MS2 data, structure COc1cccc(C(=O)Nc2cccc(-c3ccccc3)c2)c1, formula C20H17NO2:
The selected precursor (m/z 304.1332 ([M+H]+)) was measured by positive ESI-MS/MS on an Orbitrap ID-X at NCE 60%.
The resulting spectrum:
(77.0382,0.05) = C6H5+
(79.0538,0.06) = C6H7+
(92.0253,0.09) = C6H4O+
(94.0409,0.06) = C6H6O+
(95.0487,0.23) = C6H7O+
(107.0488,0.09) = C7H7O+
(125.0593,0.64)
(135.0437,1.00) = C8H7O2+
(152.0617,0.05) = C12H8+
(153.0696,0.10) = C12H9+
